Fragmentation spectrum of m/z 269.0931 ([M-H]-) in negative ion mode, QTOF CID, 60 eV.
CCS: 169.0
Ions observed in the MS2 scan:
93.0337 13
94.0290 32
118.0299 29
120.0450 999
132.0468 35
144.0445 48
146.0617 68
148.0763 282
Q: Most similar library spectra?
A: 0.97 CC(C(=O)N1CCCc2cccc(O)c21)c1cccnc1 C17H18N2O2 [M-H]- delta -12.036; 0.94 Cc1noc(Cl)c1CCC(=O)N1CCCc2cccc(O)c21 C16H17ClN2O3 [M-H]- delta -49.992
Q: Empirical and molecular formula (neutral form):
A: C15H14N2O3
Q: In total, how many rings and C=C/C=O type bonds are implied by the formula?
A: 10
Q: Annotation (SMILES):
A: O=C(c1ncccc1O)N1CCCc2cccc(O)c21
